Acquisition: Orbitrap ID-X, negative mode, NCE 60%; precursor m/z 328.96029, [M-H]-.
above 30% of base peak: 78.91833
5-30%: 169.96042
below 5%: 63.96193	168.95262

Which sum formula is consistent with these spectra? C11H11BrN2O3S. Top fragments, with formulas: 169.96042 C6H5BrN-, 78.91833 Br-. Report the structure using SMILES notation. Cc1noc(C)c1S(=O)(=O)Nc1ccc(Br)cc1. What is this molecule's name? N-(4-Bromophenyl)-3,5-dimethyl-4-isoxazolesulfonamide.
